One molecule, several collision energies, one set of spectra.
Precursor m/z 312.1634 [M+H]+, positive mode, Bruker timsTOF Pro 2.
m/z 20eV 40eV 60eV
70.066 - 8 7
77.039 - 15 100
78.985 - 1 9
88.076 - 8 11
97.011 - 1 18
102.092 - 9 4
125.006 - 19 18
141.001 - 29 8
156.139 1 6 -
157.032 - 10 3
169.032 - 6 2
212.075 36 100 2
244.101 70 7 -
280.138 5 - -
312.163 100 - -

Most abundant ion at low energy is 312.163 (C16H26NO3S+); at high energy it is 77.039 (C6H5+).
Key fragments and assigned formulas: 244.101 C11H18NO3S+; 212.075 C10H14NO2S+; 157.032 C7H9O2S+; 141.001 C6H5O2S+; 125.006 C6H5OS+; 97.011 C5H5S+; 88.076 C4H10NO+; 77.039 C6H5+. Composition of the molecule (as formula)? C16H25NO3S. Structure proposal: C(CN(CCS(=O)(=O)c1ccccc1)C1CCCC1)OC. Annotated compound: N-[2-(benzenesulfonyl)ethyl]-N-(2-methoxyethyl)cyclopentanamine.
